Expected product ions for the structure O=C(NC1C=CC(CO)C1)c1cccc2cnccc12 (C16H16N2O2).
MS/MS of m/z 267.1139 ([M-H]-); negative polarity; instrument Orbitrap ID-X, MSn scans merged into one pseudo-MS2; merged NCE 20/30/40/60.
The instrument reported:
mz	INTENSITY	ion
41.9983	1.00	CNO-
171.0568	0.87	C10H7N2O-
267.1144	0.68	C16H15N2O2-
128.0505	0.09	C9H6N-
128.0718	0.03	C6H10NO2-
